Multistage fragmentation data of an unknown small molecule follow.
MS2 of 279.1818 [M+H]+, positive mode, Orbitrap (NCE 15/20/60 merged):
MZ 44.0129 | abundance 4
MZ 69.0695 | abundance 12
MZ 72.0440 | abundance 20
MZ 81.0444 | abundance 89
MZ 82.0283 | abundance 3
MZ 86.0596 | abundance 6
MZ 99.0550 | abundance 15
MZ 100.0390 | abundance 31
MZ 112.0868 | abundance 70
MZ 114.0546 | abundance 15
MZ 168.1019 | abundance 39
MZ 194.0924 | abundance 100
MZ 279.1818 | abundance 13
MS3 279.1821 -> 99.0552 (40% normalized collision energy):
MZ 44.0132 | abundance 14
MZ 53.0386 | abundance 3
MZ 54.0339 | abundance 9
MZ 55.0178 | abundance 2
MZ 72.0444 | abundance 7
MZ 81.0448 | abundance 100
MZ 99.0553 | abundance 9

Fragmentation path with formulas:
C14H23N4O2+ -(C10H16N2O)-> C4H7N2O+
{"formula": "C14H22N4O2", "smiles": "CN(Cc1ccn[nH]1)C(=O)CCC(=O)NC1CCCC1"}
